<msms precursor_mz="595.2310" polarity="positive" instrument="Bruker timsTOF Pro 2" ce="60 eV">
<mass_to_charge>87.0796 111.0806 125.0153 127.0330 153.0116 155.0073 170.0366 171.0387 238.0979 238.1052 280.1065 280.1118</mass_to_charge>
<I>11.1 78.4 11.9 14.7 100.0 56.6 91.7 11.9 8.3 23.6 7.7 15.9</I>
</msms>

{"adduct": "[2M+H]+", "neutral_mass": "297.1132", "formula": "C15H20ClNO3", "smiles": "Cc1cccc(C(=O)NC(C)(CC(=O)O)C(C)C)c1Cl"}
